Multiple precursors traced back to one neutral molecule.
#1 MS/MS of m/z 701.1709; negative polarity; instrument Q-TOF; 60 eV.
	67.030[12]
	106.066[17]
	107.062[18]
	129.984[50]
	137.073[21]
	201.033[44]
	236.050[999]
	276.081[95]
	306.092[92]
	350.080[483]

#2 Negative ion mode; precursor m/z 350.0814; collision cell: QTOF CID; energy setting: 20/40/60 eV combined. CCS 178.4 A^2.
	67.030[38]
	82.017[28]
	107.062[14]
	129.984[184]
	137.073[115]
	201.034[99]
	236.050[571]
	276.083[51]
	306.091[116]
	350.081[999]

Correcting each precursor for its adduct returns 351.0891 from 701.1709 as [2M-H]-, 351.0887 from 350.0814 as [M-H]-.
- What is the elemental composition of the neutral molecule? C15H17N3O5S
- Interpreted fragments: from the [M-H]- precursor, 306.091 C14H16N3O3S-; 236.050 C10H10N3O2S-; 201.034 C7H9N2O3S-; 137.073 C7H9N2O-; 129.984 C3H2N2O2S-
- Compound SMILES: Cc1ccc(NS(=O)(=O)c2cnn(C3CCOC3)c2)cc1C(=O)O
